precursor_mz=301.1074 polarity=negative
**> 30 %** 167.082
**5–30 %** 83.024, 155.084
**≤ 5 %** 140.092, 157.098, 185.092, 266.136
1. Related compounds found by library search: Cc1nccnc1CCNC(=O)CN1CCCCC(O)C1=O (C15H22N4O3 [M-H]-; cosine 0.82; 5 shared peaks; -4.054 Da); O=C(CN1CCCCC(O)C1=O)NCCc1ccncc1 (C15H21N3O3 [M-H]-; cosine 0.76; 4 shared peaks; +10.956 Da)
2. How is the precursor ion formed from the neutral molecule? [M+Cl]-
3. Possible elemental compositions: C12H18N4O3 (+0.4 ppm), C10H20F2N4S (+1.2 ppm), C10H23N2O4P (-5.8 ppm), C12H21ClF2N2 (+7.0 ppm), C10H15FN8 (-8.9 ppm); 12 CHNOPSFCl formulas within 10 ppm
4. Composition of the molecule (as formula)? C12H18N4O3
5. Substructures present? amide, lactam, alcohol, imidazole
6. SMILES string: O=C(CN1CCCCC(O)C1=O)NCc1ncc[nH]1
7. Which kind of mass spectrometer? Bruker timsTOF Pro 2
8. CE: 40 eV
9. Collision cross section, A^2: 178.0
